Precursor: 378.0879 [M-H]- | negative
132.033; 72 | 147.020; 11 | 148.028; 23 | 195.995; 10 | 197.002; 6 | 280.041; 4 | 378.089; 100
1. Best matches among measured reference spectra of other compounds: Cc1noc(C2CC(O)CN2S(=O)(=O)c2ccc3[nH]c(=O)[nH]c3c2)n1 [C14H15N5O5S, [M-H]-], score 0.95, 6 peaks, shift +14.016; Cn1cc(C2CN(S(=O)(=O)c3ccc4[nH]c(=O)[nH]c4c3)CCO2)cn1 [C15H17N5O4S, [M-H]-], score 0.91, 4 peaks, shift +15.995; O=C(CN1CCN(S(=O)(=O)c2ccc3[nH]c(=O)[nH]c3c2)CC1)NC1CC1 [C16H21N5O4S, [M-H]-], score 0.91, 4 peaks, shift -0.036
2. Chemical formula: C15H17N5O5S
3. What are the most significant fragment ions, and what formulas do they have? 280.041 C11H10N3O4S-; 197.002 C7H5N2O3S-; 147.020 C7H3N2O2-
4. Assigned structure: CCc1noc(C2CC(O)CN2S(=O)(=O)c2ccc3[nH]c(=O)[nH]c3c2)n1
5. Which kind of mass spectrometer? Bruker timsTOF Pro 2
6. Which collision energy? 20/40/60 eV combined
7. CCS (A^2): 180.3
